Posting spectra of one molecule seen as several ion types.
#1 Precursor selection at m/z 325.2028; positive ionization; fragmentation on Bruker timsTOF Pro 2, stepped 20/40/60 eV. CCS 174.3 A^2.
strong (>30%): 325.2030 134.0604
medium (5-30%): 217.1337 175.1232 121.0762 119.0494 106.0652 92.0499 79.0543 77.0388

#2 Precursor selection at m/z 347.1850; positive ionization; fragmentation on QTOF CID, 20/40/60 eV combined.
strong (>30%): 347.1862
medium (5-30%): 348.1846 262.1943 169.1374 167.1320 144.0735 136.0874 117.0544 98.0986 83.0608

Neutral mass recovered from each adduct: 324.1955 from 325.2028 as [M+H]+; 324.1958 from 347.1850 as [M+Na]+.
1. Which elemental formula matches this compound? C19H24N4O
2. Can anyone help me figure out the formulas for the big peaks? from the [M+H]+ precursor, 217.1337 C13H17N2O+, 134.0604 C8H8NO+, 121.0762 C7H9N2+, 106.0652 C7H8N+, 92.0499 C6H6N+
3. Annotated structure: Cc1cccc(NCC2CCN(Cc3cccc(C(N)=O)c3)C2)n1
